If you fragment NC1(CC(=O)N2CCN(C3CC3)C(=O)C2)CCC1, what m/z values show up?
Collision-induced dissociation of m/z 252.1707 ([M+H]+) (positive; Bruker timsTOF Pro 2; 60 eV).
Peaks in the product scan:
peaks <- data.frame(mz = c(67.054, 69.057, 70.029, 70.065, 81.045, 82.052, 82.065, 84.082, 93.056, 94.063, 94.067, 97.041, 97.076, 137.108, 139.085),
  intensity = c(15, 10, 16, 100, 14, 11, 35, 33, 19, 10, 11, 13, 10, 15, 13),
  ion = c("C5H7+", "C4H7N+", "C3H4NO+", "C4H8N+", "C4H5N2+", "C4H6N2+", "C5H8N+", "C5H10N+", "C6H7N+", NA, NA, "C4H5N2O+", "C5H9N2+", "C8H13N2+", "C7H11N2O+"))
